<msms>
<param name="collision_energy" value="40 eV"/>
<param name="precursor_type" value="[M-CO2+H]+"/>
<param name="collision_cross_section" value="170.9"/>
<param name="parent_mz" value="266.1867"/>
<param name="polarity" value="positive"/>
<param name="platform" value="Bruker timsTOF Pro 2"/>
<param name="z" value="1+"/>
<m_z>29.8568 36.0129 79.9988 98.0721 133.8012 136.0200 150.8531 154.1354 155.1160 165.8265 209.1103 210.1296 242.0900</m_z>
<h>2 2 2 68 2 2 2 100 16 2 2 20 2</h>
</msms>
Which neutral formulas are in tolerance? C15H23N3O4 (+1.3 ppm), C16H19N7 (-3.0 ppm), C10H24ClN7O2 (+4.0 ppm), C16H24FN3S (+5.7 ppm), C15H24ClN5 (-9.0 ppm); 21 CHNOPSFCl formulas within 10 ppm
Based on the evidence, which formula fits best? C15H23N3O4
Molecular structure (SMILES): Cn1nc(C(C)(C)C)cc1NC(=O)C1(C(=O)O)CCOCC1
